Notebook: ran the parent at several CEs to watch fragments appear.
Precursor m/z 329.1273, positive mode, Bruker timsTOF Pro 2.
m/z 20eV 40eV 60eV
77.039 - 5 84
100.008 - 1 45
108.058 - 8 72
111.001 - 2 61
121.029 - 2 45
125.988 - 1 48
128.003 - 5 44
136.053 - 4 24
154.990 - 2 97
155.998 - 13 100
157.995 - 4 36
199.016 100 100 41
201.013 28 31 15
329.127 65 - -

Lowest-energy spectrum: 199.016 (C9H8ClO3+) on top. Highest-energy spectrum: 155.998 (C7H5ClO2+) on top.
{"adduct": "[M+H]+", "fragments": "199.016 C9H8ClO3+, 155.998 C7H5ClO2+, 154.990 C7H4ClO2+, 128.003 C6H5ClO+, 125.988 C6H3ClO+, 121.029 C7H5O2+, 111.001 C6H4Cl+, 77.039 C6H5+", "formula": "C15H21ClN2O4", "smiles": "COc1cc(C(=O)N2CCN(CCO)CC2)cc(Cl)c1OC"}
